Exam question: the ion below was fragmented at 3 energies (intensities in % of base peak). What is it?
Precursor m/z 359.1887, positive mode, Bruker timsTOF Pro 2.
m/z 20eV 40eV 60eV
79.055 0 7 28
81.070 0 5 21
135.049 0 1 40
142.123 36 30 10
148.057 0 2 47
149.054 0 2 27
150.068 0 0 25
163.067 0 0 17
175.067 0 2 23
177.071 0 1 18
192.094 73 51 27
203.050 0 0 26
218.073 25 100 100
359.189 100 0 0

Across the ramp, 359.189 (C19H24FN4O2+) is the base peak at the low end and 218.073 (C11H9FN3O+) at the high end.
Question: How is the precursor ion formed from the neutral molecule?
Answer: [M+H]+
Question: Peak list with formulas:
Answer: 218.073 C11H9FN3O+, 192.094 C10H11FN3+, 175.067 C10H8FN2+, 163.067 C9H8FN2+, 142.123 C8H16NO+, 81.070 C6H9+
Question: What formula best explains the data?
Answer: C19H23FN4O2
Question: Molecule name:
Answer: N-[5-(4-fluorophenyl)-1-methyl-1H-pyrazol-3-yl]-7-(hydroxymethyl)-6-azaspiro[3.4]octane-6-carboxamide
Question: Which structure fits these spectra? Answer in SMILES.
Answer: Cn1nc(NC(=O)N2CC3(CCC3)CC2CO)cc1-c1ccc(F)cc1
